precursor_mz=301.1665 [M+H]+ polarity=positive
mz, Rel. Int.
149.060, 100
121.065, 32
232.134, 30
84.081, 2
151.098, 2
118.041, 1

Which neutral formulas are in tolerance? C11H23F3N4S (-1.1 ppm), C13H21FN4O3 (-1.8 ppm), C16H20N4O2 (+2.0 ppm), C12H25FO7 (+2.6 ppm); 25 CHNOPSFCl formulas within 10 ppm. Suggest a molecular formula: C16H20N4O2. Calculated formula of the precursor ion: C16H21N4O2+. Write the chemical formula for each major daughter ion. 232.134 C14H18NO2+; 149.060 C9H9O2+; 121.065 C8H9O+. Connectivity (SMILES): COC(=O)c1ccc(CN2CCCCC2c2nnc[nH]2)cc1. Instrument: Bruker timsTOF Pro 2. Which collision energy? 40 eV. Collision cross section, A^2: 174.1.
